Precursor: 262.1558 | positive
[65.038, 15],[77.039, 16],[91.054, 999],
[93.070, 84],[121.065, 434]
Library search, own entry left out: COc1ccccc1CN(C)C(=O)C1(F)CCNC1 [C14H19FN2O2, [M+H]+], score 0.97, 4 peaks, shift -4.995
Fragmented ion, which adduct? [M+H]+
What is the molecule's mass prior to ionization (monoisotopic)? 261.1477
Possible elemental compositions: C7H19N9S (+0.4 ppm), C14H19N3O2 (+3.1 ppm), C9H19F4N3O (+8.0 ppm); 9 CHNOPSFCl formulas within 10 ppm
Determine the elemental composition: C14H19N3O2
Do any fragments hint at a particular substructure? 91.054 = benzyl/tropylium
Putative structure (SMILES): COc1ccccc1CN(C)C(C)c1nc(C)no1
Instrument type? Bruker timsTOF Pro 2
Collision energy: 40 eV
Collision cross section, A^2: 157.3
